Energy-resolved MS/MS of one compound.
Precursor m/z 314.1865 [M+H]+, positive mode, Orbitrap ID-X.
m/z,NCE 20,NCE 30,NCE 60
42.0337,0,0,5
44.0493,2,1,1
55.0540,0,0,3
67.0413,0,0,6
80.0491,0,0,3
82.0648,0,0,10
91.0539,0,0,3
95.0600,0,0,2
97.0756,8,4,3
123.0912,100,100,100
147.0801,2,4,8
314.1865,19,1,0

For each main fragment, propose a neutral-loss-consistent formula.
123.0912 C7H11N2+; 82.0648 C5H8N+
Based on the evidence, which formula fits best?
C18H23N3O2
Give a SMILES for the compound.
COc1ccc2c(c1)C(C(=O)NC(C)c1cn(C)nc1C)CC2
